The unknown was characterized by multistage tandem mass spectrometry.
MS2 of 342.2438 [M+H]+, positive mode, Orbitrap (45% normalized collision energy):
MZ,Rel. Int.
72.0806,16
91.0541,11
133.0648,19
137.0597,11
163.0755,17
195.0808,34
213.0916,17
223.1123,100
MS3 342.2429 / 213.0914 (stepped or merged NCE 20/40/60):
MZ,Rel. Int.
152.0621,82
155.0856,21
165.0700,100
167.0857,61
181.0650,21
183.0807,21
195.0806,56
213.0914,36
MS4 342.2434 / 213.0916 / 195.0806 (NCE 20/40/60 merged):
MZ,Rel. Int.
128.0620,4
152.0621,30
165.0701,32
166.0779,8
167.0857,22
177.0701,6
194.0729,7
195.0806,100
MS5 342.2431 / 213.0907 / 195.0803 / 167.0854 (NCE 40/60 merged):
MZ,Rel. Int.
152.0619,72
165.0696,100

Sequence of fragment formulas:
C22H32NO2+, minus C8H19N gives C14H13O2+, minus H2O gives C14H11O+, minus CO gives C13H11+
{"formula": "C22H31NO2", "class": "Diphenylmethanes", "smiles": "CC(C)N(CCC(c1ccccc1)c1cc(CO)ccc1O)C(C)C", "name": "Desfesoterodine"}
